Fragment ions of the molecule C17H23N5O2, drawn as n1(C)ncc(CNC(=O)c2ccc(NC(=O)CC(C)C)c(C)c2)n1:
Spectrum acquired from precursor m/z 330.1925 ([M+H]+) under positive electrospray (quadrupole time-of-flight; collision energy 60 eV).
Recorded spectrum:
strong (>30%): 79.055 106.066 [C7H8N+] 134.060 [C8H8NO+]
medium (5-30%): 77.039 [C6H5+]
weak (<5%): 96.056 [C4H6N3+]
